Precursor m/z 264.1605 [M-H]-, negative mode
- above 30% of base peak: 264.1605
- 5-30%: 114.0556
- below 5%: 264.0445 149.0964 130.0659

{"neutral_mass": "265.1678", "candidate_formulas": "C15H23NO3 (-0.1 ppm), C13H25F2NS (+0.8 ppm), C9H24N5O2P (+3.8 ppm), C12H24FNO4 (-4.4 ppm); 6 CHNOPSFCl formulas within 5 ppm", "formula": "C15H23NO3", "smiles": "CC(C)=CC1C(C(=O)NC2CC(C(=O)O)C2)C1(C)C", "instrument": "Orbitrap ID-X", "collision_energy": "NCE 20%"}
